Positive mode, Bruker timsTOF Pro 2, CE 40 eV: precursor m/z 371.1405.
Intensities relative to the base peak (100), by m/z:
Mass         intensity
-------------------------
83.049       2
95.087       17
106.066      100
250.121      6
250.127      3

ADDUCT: [M+Na]+
FORMULA: C18H24N2O3S
GROUPS: amide; sulfonamide; benzene ring
SMILES: C=CCNS(=O)(=O)Cc1ccc(NC(=O)C2CC3CCC2C3)cc1
